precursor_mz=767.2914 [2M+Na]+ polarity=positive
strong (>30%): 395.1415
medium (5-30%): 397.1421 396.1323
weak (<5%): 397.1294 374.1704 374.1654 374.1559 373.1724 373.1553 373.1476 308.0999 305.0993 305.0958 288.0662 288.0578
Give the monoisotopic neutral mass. 372.1508
What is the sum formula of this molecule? C20H24N2O3S
Calculated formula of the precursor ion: C40H48N4NaO6S2+
Anyone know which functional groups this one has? amide, sulfonamide, benzene ring
Give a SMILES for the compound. Cc1ccc(C)c(C(=O)Nc2ccc(S(=O)(=O)NC3CCCC3)cc2)c1
Name: N-[4-(cyclopentylsulfamoyl)phenyl]-2,5-dimethylbenzamide
Which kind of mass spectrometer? Bruker timsTOF Pro 2
CE: 40 eV
Collision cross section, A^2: 288.9
